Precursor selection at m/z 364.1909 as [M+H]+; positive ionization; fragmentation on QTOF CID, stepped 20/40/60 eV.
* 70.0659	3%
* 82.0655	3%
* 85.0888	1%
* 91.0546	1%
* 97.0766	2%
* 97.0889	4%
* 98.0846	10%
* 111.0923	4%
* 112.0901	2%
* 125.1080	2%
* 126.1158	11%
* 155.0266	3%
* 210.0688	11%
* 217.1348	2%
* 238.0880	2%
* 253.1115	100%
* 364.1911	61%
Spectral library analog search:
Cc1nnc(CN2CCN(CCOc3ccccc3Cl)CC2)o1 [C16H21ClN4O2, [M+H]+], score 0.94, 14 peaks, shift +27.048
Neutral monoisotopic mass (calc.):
363.1826
Identify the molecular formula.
C18H26ClN5O
Fragment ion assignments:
253.1115 C13H18ClN2O+; 210.0688 C11H13ClNO+; 126.1158 C7H14N2+
Structure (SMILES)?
CCn1c(C)nnc1CN1CCN(CCOc2ccccc2Cl)CC1
